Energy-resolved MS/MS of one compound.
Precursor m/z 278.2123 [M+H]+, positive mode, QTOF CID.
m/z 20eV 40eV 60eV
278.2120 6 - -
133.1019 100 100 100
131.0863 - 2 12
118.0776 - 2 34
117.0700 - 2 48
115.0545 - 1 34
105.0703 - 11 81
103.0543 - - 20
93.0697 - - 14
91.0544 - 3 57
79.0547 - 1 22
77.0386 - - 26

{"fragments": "133.1019 C10H13+, 131.0863 C10H11+, 118.0776 C9H10+, 117.0700 C9H9+, 115.0545 C9H7+, 105.0703 C8H9+, 103.0543 C8H7+, 93.0697 C7H9+", "formula": "C17H27NO2", "smiles": "Cc1cc(C)c(CNCC2(CO)CCOCC2)c(C)c1"}
